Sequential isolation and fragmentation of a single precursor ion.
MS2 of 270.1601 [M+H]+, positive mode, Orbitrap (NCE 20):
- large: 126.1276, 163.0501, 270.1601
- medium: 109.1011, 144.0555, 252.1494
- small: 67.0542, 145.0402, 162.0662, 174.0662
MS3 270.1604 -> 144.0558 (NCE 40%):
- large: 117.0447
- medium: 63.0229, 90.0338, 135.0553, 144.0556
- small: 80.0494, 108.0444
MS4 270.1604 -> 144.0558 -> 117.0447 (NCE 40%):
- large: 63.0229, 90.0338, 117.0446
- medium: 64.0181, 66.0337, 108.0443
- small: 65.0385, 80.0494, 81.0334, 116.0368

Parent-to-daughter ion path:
C16H20N3O+ -(C8H14O)-> C8H6N3+ -(CHN)-> C7H5N2+
Question: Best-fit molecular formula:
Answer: C16H19N3O
Question: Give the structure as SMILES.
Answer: O=C(c1c[nH]c2cccnc12)N1CCCC1C1CCC1
